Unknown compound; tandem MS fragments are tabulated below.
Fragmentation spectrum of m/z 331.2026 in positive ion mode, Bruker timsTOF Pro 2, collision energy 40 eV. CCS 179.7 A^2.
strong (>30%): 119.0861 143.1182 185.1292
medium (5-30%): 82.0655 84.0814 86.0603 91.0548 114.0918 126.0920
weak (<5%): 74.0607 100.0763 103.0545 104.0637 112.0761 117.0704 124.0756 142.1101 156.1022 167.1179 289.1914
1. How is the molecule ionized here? [M+H]+
2. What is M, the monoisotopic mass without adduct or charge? 330.1943
3. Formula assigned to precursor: C19H27N2O3+
4. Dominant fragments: 185.1292 C9H17N2O2+, 143.1182 C7H15N2O+, 119.0861 C9H11+
5. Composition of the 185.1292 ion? C9H17N2O2+
6. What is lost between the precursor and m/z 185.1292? C10H10O
7. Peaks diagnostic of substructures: 100.0763 = methylene-morpholinium; 91.0548 = benzyl/tropylium; 84.0814 = tetrahydropyridinium (piperidine type)
8. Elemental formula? C19H26N2O3
9. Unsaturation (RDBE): 8
10. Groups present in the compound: amide, benzene ring, piperidine, morpholine
11. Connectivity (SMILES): CC(=O)N1CCOC2CCN(C(=O)Cc3cc(C)ccc3C)CC21
